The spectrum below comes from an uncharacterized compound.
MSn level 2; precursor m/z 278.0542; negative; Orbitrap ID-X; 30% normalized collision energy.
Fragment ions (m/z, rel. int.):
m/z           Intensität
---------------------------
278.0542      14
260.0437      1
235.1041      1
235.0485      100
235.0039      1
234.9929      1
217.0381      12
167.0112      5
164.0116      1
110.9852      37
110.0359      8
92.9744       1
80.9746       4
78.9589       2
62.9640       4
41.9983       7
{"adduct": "[M-H]-", "formula": "C8H14N3O6P", "class": "Diazines / Pyrimidines and pyrimidine derivatives", "smiles": "Nc1ccn(CC(CO)OCP(=O)(O)O)c(=O)n1", "name": "Cidofovir"}
